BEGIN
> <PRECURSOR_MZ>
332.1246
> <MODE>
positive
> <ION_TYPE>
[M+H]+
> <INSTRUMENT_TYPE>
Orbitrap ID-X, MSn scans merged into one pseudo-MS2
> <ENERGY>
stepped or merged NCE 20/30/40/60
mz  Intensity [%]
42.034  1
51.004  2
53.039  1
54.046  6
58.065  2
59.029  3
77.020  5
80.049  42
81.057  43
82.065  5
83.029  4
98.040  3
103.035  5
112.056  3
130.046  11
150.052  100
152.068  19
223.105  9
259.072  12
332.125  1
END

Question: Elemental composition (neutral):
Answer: C11H20F3N3O3S
Question: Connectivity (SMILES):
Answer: CCNC(=O)CN1CC(C(F)(F)F)C(S(=O)(=O)N(C)C)C1
